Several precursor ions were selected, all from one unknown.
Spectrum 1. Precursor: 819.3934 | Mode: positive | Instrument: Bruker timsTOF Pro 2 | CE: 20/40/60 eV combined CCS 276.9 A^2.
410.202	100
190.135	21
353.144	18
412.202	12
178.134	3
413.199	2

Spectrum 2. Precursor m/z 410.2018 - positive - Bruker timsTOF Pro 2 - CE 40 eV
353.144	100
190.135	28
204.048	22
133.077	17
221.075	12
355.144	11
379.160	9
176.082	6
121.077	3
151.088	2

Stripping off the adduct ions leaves 409.1931 from 819.3934 as [2M+H]+; 409.1945 from 410.2018 as [M+H]+.
1. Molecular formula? C22H27N5OS
2. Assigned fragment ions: from the [2M+H]+ precursor, 410.202 C22H28N5OS+; 353.144 C19H21N4OS+; 190.135 C11H16N3+
3. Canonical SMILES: Cc1cc(C)c2c(C)c(C(=O)NCc3ccc(N4CCN(C)CC4)nc3)sc2n1
